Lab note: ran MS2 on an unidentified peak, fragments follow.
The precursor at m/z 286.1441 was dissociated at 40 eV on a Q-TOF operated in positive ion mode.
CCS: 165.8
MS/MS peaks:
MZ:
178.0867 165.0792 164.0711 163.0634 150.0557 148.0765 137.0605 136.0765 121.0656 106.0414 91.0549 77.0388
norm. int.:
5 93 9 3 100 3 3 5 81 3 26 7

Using [M+H]+, the arithmetic 286.1441 - 1.0073 gives 285.1368 Da for M.
Even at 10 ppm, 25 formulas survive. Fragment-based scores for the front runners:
C17H19NO3 +1.2 ppm, 100%
C10H19N7OS -1.2 ppm, 100%
C14H20FNO4 -2.9 ppm, 100%
C12H20ClN5O +4.2 ppm, 100%
C11H20N5O2P +4.8 ppm, 100%
Parsimony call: C17H19NO3 (+1.2 ppm, RDBE 9) beats C10H19N7OS, which covers the fragments equally but needs more heteroatom kinds.
Annotated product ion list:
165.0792 C9H11NO2+, loss of C8H9O
164.0711 C9H10NO2+, loss of C8H10O
150.0557 C8H8NO2+, loss of C9H12O
121.0656 C8H9O+, loss of C9H11NO2
91.0549 C7H7+, loss of C10H13NO3; benzyl/tropylium
Annotation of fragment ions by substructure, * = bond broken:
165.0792 *N1CCOc2ccc(OC)cc21
164.0711 *N1CCOc2ccc(OC)cc21
150.0557 *Oc1ccc2c(c1)N(*)CCO2
121.0656 *Cc1cccc(OC)c1
We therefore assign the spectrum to COc1cccc(CN2CCOc3ccc(OC)cc32)c1, a compound of formula C17H19NO3.
